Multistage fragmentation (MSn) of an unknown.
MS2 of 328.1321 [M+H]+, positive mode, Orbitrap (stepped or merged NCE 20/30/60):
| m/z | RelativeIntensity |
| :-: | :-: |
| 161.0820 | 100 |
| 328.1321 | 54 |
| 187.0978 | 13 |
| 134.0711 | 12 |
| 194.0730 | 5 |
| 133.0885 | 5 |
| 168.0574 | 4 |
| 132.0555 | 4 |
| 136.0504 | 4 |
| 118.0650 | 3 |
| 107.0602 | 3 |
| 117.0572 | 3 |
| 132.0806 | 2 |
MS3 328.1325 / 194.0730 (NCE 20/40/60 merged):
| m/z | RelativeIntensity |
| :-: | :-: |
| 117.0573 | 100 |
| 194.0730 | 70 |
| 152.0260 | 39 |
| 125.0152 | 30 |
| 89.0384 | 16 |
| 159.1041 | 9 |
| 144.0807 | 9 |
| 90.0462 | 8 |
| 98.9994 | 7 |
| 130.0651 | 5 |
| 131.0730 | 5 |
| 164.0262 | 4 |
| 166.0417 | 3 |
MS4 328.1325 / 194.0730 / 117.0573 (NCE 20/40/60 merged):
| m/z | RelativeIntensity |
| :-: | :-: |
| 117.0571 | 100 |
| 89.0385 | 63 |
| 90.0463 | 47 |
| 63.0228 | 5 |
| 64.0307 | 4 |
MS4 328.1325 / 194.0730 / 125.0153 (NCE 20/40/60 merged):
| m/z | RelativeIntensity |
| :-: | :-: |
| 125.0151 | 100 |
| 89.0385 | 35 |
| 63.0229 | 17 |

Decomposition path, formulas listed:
C17H19ClN5+, minus C6H6N4 gives C11H13ClN+, minus C3H6Cl gives C8H7N+
C17H19ClN5+, minus C6H6N4 gives C11H13ClN+, minus C4H7N gives C7H6Cl+
- What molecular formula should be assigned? C17H18ClN5
- Write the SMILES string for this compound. Cc1ccc(Cl)cc1N1CCN(c2nccn3nccc23)CC1
